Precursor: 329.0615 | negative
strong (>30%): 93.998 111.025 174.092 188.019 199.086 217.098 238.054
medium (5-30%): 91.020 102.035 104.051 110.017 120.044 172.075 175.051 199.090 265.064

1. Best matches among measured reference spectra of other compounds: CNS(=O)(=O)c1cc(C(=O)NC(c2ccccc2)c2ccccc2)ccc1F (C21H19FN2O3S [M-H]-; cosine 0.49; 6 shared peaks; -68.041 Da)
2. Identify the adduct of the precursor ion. [M-H]-
3. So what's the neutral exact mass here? 330.0686
4. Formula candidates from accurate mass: C13H15FN2O5S (+0.6 ppm), C14H19O5PS (-0.9 ppm), C10H16F2N2O6S (-2.8 ppm), C17H7FN6O (+6.8 ppm), C10H19FN2O5S2 (-9.6 ppm); 95 CHNOPSFCl formulas within 10 ppm
5. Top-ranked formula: C13H15FN2O5S
6. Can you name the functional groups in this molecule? carboxylic acid, amide, sulfonamide, benzene ring, pyrrolidine, aryl fluoride
7. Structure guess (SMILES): CNS(=O)(=O)c1cc(C(=O)N2CCC(C(=O)O)C2)ccc1F
8. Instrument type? Bruker timsTOF Pro 2
9. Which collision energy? 40 eV
10. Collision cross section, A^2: 165.7
